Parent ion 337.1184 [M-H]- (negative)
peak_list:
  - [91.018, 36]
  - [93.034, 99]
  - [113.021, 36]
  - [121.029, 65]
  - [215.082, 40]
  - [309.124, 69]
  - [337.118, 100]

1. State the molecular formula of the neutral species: C19H18N2O4
2. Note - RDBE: 12
3. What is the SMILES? C1CC(=O)N(c2ccc(NC(=O)c3ccc4c(c3)OCO4)cc2C)C1
4. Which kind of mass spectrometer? Orbitrap ID-X
5. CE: 45% (normalized)
